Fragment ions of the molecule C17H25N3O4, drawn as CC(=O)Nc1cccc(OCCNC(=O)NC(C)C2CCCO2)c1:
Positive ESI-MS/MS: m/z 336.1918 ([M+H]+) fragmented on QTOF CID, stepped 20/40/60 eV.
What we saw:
w, below 5%: 87.0555, 179.0821
m, 5-30%: 110.0605, 185.1293, 336.1921
s, above 30% of base peak: 99.0809, 116.1075, 152.0713, 195.1134
